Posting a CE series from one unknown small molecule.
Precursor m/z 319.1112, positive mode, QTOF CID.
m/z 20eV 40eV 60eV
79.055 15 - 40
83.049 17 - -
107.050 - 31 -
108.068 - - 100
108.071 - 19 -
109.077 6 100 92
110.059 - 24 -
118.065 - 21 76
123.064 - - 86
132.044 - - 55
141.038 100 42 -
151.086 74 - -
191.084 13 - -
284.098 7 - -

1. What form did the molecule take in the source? [M+H]+
2. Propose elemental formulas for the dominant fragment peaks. 151.086 C8H11N2O+, 141.038 C7H9OS+, 132.044 C8H6NO+, 118.065 C8H8N+, 109.077 C6H9N2+, 83.049 C5H7O+, 79.055 C6H7+
3. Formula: C16H18N2O3S
4. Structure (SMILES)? CC(=O)Nc1cccc(NC(=O)C(C)Sc2ccoc2C)c1
